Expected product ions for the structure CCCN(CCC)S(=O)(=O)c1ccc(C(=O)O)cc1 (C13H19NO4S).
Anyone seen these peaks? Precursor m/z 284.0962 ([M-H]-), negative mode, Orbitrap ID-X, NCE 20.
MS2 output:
peak_list <- data.frame(x = c(63.9621, 64.9698, 139.9934, 141.0012, 164.0747, 198.0587, 240.1057, 284.0951),
  ab = c(0.05, 0.23, 0.09, 0.98, 0.13, 1.00, 0.35, 0.81),
  assignment = c("O2S-", "HO2S-", "C6H4O2S-", "C6H5O2S-", "C6H14NO2S-", "C9H12NO2S-", "C12H18NO2S-", "C13H18NO4S-"))
